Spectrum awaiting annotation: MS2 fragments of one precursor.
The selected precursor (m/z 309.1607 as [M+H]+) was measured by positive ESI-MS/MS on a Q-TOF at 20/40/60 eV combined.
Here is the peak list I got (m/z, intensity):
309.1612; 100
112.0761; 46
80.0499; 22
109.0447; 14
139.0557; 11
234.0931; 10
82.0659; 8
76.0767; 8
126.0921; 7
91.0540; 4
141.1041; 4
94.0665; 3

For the [M+H]+ case the neutral comes to 309.1607 - 1.0073 = 308.1534 Da.
Got 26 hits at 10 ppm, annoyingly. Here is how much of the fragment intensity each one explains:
C16H21FN2O3 -0.6 ppm, 97%
C9H18F2N8O2 +4.4 ppm, 97%
C12H17FN8O +8.1 ppm, 97%
Coverage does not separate C16H21FN2O3 from C9H18F2N8O2; the formula is C16H21FN2O3 (-0.6 ppm, RDBE 7).
MS2 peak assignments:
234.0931 C13H13FNO2+, loss of C3H9NO
139.0557 C8H8FO+, loss of C8H14N2O2
126.0921 C7H12NO+, loss of C9H10FNO2
112.0761 C6H10NO+, loss of C10H12FNO2
109.0447 C7H6F+, loss of C9H16N2O3; fluorobenzyl
91.0540 C7H7+, loss of C9H15FN2O3
82.0659 C5H8N+, loss of C11H14FNO3
80.0499 C5H6N+, loss of C11H16FNO3
76.0767 C3H10NO+, loss of C13H12FNO2
Possible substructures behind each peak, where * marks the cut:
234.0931 *C1CN(C(=O)COc2cc(C)ccc2F)CC1*
139.0557 *COc1cc(C)ccc1F
126.0921 *CC1OCCN(C)C1C*
109.0447 *c1cc(C)ccc1F
The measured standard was 1-[(4aS,7aR)-4-methyl-octahydropyrrolo[3,4-b][1,4]oxazin-6-yl]-2-(2-fluoro-5-methylphenoxy)ethan-1-one (C16H21FN2O3), SMILES Cc1ccc(F)c(OCC(=O)N2CC3OCCN(C)C3C2)c1.
